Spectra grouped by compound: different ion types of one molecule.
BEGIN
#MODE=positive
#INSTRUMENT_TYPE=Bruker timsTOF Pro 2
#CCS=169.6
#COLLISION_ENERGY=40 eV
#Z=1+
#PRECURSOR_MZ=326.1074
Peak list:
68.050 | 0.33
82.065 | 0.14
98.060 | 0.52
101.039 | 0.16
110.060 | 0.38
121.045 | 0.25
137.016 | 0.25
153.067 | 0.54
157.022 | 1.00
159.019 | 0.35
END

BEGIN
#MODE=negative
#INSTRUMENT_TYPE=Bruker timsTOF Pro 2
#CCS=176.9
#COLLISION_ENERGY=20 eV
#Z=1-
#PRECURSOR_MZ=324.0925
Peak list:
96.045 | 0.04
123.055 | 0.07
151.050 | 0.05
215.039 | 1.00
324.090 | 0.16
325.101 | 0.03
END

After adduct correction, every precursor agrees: 325.1001 from 326.1074 as [M+H]+; 325.0998 from 324.0925 as [M-H]-.
Based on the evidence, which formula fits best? C15H17ClFN3O2. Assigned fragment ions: from the [M+H]+ precursor, 157.022 C8H7ClF+; 153.067 C7H9N2O2+; 110.060 C6H8NO+; 98.060 C5H8NO+; 68.050 C4H6N+. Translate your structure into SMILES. Cc1noc(C)c1CNC(=O)NC(C)c1ccc(F)c(Cl)c1.
